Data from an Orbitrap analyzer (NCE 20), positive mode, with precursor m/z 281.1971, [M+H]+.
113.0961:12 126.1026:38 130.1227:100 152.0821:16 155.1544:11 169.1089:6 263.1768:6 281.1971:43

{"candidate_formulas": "C14H24N4O2 (-0.4 ppm), C9H25ClN8 (+2.7 ppm), C13H28O6 (+4.4 ppm), C11H25FN4O3 (-4.4 ppm)", "formula": "C14H24N4O2", "smiles": "CC(NC(=O)Nc1ccn(C(C)C)n1)C1CCCCO1"}
